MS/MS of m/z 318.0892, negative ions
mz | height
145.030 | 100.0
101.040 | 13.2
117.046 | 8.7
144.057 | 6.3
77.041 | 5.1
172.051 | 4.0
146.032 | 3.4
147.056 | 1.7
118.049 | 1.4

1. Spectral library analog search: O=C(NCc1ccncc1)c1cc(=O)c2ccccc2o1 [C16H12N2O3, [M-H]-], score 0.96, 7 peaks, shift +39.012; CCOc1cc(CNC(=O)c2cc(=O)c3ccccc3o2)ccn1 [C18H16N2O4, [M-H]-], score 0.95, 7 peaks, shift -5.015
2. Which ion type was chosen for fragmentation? [M-H]-
3. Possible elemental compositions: C18H13N3O3 (+2.5 ppm), C9H23FN3O2PS2 (+3.6 ppm), C13H19F2N3S2 (-7.4 ppm); 61 CHNOPSFCl formulas within 10 ppm
4. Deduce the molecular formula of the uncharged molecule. C18H13N3O3
5. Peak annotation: 172.051 C9H6N3O-; 145.030 C9H5O2-; 144.057 C8H6N3-; 117.046 C7H5N2-; 101.040 C8H5-
6. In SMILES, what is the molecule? O=C(NCc1nc2ccccc2[nH]1)c1cc(=O)c2ccccc2o1
7. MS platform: Bruker timsTOF Pro 2
8. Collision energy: 40 eV
9. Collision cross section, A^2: 177.3
